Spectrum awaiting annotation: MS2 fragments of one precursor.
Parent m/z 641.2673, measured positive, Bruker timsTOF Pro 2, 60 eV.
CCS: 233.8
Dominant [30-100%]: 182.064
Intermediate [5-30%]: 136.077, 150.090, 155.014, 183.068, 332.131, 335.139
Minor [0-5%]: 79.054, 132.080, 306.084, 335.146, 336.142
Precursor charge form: [2M+Na]+
Molecular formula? C16H23NO3S
Functional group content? amide; benzene ring; piperidine
Structure, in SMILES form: C(C1CCCN(C(=O)c2cccc(C)c2C)C1)S(C)(=O)=O
